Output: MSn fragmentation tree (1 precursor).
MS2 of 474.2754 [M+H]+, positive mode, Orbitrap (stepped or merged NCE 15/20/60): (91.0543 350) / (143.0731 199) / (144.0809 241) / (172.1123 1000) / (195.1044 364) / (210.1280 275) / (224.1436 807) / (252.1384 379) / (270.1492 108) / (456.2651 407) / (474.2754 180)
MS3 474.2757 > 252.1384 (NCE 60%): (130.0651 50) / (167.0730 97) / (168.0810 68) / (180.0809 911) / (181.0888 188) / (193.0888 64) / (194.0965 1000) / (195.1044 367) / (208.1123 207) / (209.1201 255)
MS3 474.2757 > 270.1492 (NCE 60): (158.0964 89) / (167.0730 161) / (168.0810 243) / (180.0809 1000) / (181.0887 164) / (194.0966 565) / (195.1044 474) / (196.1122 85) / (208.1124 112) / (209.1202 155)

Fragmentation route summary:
C29H36N3O3+ -(C12H18N2O2)-> C17H18NO+
C29H36N3O3+ -(C12H16N2O)-> C17H20NO2+
Formula: C29H35N3O3
Smiles: CCc1cccc2c3c([nH]c12)C(CC)(CC(=O)NCC1CC(=O)N(Cc2ccccc2)C1)OCC3
